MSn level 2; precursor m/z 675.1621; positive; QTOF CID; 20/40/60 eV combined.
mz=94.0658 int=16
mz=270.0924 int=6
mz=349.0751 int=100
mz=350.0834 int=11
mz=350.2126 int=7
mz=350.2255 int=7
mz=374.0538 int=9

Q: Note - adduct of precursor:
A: [2M+Na]+
Q: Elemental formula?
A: C13H18N4O2S2
Q: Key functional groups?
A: sulfonamide, thiophene
Q: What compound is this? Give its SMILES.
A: Cc1cc(S(=O)(=O)NCc2nnc(C)n2C2CC2)sc1C
